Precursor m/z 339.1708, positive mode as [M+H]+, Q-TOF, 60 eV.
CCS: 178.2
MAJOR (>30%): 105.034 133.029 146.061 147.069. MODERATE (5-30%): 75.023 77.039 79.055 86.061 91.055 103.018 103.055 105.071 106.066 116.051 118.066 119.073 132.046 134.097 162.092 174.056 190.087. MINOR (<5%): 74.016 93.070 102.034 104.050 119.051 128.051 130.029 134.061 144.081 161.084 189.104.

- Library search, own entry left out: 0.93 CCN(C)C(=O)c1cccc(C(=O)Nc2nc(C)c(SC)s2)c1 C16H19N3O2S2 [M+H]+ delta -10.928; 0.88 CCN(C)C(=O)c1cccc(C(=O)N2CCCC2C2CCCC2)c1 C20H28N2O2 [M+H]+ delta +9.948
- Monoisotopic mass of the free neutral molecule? 338.1630
- Which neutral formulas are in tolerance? C11H24FN6O3P (+1.1 ppm), C20H22N2O3 (+1.4 ppm), C13H27FN4OS2 (+7.4 ppm); 45 CHNOPSFCl formulas within 10 ppm
- What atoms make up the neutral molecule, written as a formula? C20H22N2O3
- Fragment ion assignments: 147.069 C9H9NO+, 146.061 C9H8NO+, 133.029 C8H5O2+, 105.071 C8H9+, 105.034 C7H5O+, 103.018 C7H3O+, 86.061 C4H8NO+, 77.039 C6H5+
- What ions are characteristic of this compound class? 105.034 = benzoyl, 91.055 = benzyl/tropylium, 77.039 = phenyl
- Unsaturation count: 11
- 2D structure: CCN(C)C(=O)c1cccc(C(=O)N2CCOc3ccccc3C2)c1
- Title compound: N-ethyl-N-methyl-3-(2,3,4,5-tetrahydro-1,4-benzoxazepine-4-carbonyl)benzamide
